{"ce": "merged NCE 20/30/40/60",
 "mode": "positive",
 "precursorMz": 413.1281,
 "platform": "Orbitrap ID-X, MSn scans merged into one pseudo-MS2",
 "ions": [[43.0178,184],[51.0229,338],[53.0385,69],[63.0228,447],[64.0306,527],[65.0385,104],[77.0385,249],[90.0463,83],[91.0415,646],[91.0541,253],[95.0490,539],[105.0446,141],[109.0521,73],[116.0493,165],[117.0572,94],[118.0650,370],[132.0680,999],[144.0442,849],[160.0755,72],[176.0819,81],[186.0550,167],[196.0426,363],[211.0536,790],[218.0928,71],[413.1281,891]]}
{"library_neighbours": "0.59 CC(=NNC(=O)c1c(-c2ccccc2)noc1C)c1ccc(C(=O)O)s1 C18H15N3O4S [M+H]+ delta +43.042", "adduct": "[M+H]+", "formula": "C20H20N4O4S", "diagnostic_ions": "77.0385 = phenyl", "rdbe": "13", "smiles": "CC(=NNC(=O)c1c(-c2ccccc2)noc1C)c1ccc(NS(C)(=O)=O)cc1"}
